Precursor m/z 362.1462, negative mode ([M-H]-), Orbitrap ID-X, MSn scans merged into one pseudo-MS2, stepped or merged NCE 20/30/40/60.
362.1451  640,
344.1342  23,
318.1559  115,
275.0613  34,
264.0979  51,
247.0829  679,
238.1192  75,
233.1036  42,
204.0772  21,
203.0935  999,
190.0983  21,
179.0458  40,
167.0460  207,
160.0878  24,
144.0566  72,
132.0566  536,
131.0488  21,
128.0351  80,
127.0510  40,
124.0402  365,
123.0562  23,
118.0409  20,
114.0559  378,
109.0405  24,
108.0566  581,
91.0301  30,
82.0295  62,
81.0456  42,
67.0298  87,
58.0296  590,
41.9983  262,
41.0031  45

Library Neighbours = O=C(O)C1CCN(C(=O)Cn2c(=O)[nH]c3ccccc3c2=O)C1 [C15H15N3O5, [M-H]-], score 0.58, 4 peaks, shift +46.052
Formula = C16H21N5O5
Fragments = 247.0829 C11H11N4O3-, 203.0935 C10H11N4O-, 58.0296 C2H4NO-
Diagnostic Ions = 41.9983 = cyanate
Class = Organic Polymers / Polypeptides
Smiles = O=C1CCC(C(=O)NC(Cc2cnc[nH]2)C(=O)N2CCCC2C(=O)O)N1
Name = Pglu-his-pro
